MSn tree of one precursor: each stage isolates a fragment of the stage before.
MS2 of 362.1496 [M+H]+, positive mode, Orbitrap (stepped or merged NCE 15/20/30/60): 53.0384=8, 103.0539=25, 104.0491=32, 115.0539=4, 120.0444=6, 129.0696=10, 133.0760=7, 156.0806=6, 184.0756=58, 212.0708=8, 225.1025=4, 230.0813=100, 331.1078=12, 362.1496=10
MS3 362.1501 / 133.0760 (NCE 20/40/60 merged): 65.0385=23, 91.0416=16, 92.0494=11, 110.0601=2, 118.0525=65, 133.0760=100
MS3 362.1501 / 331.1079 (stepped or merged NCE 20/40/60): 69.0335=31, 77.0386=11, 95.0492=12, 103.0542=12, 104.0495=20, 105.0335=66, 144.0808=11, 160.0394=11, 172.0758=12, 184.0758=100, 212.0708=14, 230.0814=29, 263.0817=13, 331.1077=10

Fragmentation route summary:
C21H20N3O3+, minus C13H11NO3 gives C8H9N2+
C21H20N3O3+, minus CH5N gives C20H15N2O3+
{"formula": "C21H19N3O3", "smiles": "CNC(=O)c1cccc(NC(=O)c2nc(-c3ccccc3)oc2C2CC2)c1"}
